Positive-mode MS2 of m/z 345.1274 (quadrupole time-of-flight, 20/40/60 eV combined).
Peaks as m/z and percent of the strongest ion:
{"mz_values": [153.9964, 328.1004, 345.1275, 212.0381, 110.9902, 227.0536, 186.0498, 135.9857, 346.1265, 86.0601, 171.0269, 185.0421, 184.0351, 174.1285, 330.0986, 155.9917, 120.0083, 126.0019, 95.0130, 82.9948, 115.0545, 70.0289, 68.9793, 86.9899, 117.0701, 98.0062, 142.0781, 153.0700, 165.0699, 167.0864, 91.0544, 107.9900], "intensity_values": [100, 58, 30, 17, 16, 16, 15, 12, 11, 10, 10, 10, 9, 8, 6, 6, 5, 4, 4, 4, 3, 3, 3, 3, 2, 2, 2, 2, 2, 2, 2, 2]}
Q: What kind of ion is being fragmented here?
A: [M+H]+
Q: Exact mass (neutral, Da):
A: 344.1195
Q: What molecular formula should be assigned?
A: C18H20N2O3S
Q: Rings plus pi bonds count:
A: 10
Q: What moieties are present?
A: amide, benzene ring, morpholine, thiophene
Q: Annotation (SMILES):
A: Cc1ccccc1C1CN(C(=O)c2cc(C(N)=O)cs2)C(C)CO1
